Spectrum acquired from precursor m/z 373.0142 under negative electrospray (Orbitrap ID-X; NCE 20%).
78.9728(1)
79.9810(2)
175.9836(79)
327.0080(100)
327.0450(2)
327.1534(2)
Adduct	[M+HCOO]-
Candidate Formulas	C14H6FN4O3P (-0.5 ppm), C10H11F3N2O3S2 (-1.0 ppm), C13H2F2N6O3 (+1.1 ppm), C14H10ClFO6 (+3.1 ppm); 59 CHNOPSFCl formulas within 5 ppm
Formula	C10H11F3N2O3S2
Fragments	327.0080 C10H10F3N2O3S2-
Smiles	NS(=O)(=O)c1ccc(CC(=O)NC2(C(F)(F)F)CC2)s1
